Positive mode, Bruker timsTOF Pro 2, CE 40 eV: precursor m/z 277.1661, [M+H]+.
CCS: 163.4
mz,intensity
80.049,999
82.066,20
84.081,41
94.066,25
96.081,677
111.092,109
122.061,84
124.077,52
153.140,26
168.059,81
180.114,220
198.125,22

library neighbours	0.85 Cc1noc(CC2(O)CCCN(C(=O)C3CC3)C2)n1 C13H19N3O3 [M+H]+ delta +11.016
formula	C14H20N4O2
rdbe	7
smiles	Cc1noc(CC2(O)CCCN(Cc3cc[nH]c3)C2)n1
name	3-[(3-methyl-1,2,4-oxadiazol-5-yl)methyl]-1-[(1H-pyrrol-3-yl)methyl]piperidin-3-ol
